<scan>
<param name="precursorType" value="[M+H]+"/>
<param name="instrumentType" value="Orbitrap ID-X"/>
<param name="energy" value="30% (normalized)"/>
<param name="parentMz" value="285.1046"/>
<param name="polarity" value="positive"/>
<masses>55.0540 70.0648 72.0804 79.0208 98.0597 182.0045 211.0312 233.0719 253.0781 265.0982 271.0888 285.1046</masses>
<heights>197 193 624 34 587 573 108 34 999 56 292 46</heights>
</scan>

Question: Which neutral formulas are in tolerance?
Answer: C13H14F2N2O3 (+0.3 ppm), C8H20N4O3S2 (-1.3 ppm), C18H17ClO (+1.9 ppm), C16H16N2OS (-3.6 ppm), C16H13FN2O2 (+4.3 ppm); 17 CHNOPSFCl formulas within 5 ppm
Question: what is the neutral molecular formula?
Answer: C13H14F2N2O3
Question: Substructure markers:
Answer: 70.0648 = pyrrolinium (proline/pyrrolidine immonium)
Question: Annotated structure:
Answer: COC(=O)c1c(F)ccc(NC(=O)N2CCCC2)c1F
